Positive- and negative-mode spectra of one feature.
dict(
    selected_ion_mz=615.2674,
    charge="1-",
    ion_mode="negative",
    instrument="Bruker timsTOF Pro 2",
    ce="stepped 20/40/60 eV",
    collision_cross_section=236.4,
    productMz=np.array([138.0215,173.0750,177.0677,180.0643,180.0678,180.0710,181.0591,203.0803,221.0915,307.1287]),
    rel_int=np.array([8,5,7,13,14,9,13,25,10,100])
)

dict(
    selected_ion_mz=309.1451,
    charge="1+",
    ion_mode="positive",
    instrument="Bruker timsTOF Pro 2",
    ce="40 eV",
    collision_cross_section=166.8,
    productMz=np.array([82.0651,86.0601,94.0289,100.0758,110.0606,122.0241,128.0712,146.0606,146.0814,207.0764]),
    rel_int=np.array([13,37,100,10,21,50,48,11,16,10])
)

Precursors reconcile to 308.1373 from 615.2674 as [2M-H]-; 308.1378 from 309.1451 as [M+H]+.
{"formula": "C15H20N2O5", "fragments": "from the [2M-H]- precursor, 307.1287 C15H19N2O5-; 221.0915 C11H13N2O3-; 177.0677 C9H9N2O2-; 138.0215 C6H4NO3-", "smiles": "CC(C)Oc1cccnc1C(=O)N1CCOC(CC(=O)O)C1"}
